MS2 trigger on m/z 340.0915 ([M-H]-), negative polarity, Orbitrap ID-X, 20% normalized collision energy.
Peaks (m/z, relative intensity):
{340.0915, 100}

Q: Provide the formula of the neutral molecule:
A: C15H14F3N3O3
Q: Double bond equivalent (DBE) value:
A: 9
